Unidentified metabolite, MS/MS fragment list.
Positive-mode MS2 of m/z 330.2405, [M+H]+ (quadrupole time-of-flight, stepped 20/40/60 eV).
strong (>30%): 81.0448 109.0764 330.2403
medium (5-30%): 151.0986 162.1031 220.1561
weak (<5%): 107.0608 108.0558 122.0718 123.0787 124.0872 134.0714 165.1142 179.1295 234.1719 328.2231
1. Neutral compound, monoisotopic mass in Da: 329.2328
2. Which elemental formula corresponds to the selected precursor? C17H28N7+
3. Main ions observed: 162.1031 C9H12N3+; 109.0764 C6H9N2+; 81.0448 C4H5N2+
4. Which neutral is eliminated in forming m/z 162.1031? C8H16N4
5. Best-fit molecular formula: C17H27N7
6. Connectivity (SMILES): CCn1cc(CN2CCCN(c3ccnc(N(C)C)n3)CC2)cn1
